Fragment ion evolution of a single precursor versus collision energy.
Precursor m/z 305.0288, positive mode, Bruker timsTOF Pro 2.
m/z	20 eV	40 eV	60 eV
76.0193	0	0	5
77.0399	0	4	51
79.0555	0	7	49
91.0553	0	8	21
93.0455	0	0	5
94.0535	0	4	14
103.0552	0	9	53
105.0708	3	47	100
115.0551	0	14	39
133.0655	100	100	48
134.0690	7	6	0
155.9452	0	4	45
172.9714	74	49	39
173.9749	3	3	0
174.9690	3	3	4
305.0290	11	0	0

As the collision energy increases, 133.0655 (C9H9O+) gives way to 105.0708 (C8H9+) as the dominant ion.
adduct	[M+H]+
fragments	172.9714 C5H6BrN2+, 155.9452 C5H3BrN+, 133.0655 C9H9O+, 115.0551 C9H7+, 105.0708 C8H9+, 103.0552 C8H7+, 94.0535 C5H6N2+, 91.0553 C7H7+
formula	C14H13BrN2O
smiles	c1cccc2c1CC(O)C2Nc1ccc(Br)cn1
